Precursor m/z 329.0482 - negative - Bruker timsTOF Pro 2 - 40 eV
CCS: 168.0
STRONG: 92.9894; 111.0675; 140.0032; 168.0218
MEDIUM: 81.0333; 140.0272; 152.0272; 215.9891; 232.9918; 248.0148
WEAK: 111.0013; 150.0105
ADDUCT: [M-H]-
FRAGMENTS: 248.0148 C9H11ClNO3S-; 215.9891 C8H7ClNO2S-; 111.0675 C4H7N4-; 111.0013 C6H4Cl-; 92.9894 CH3NO2S-
FORMULA: C12H15ClN4O3S
SMILES: N(C)(Cc1nnc[nH]1)S(=O)(=O)Cc1cc(Cl)ccc1OC
NAME: 1-(5-chloro-2-methoxyphenyl)-N-methyl-N-[(4H-1,2,4-triazol-3-yl)methyl]methanesulfonamide
